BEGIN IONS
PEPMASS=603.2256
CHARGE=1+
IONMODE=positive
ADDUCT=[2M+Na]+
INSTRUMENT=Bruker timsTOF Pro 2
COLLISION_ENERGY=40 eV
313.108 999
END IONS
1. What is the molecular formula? C14H15FN4O2
